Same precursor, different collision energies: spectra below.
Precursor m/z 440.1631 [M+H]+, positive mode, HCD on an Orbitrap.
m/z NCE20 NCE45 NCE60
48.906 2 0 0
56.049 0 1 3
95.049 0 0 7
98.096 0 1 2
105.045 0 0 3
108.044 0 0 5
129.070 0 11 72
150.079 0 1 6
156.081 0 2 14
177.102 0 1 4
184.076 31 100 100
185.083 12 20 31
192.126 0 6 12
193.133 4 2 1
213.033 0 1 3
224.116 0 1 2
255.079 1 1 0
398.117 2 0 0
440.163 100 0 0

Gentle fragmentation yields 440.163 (C23H26N3O4S+) as the main ion, while stronger fragmentation makes 184.076 (C12H10NO+) the main ion.
- Which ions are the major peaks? 192.126 C11H16N2O+; 184.076 C12H10NO+; 156.081 C11H10N+
- Which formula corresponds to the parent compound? C23H25N3O4S
- Known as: 1-OXO-N-(4-PHENOXYPHENYL)-2-(PROPAN-2-YL)-1H,2H,3H,4H,5H-PYRROLO[1,2-A][1,4]DIAZEPINE-8-SULFONAMIDE
- What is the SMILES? CC(C)N1CCCn2cc(S(=O)(=O)Nc3ccc(Oc4ccccc4)cc3)cc2C1=O
